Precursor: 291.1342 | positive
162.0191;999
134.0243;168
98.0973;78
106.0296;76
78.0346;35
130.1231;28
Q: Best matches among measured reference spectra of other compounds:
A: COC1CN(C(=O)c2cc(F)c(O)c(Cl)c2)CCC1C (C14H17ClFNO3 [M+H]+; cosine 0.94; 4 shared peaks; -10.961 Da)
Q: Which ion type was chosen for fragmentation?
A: [M+H]+
Q: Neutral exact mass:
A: 290.1267
Q: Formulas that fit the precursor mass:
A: C15H24ClFS (-0.7 ppm), C15H18N2O4 (+0.9 ppm), C13H20F2N2OS (+1.7 ppm), C16H14N6 (-3.7 ppm), C16H19FN2S (+5.6 ppm); 28 CHNOPSFCl formulas within 10 ppm
Q: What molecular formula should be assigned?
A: C15H18N2O4
Q: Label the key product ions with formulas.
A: 162.0191 C8H4NO3+, 134.0243 C7H4NO2+, 106.0296 C6H4NO+, 98.0973 C6H12N+, 78.0346 C5H4N+
Q: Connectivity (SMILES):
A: COC1CCCN(C(=O)c2ccc3oc(=O)[nH]c3c2)CC1
Q: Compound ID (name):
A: 5-(4-methoxyazepane-1-carbonyl)-2,3-dihydro-1,3-benzoxazol-2-one
Q: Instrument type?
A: Bruker timsTOF Pro 2
Q: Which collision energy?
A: 40 eV
Q: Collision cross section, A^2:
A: 168.0
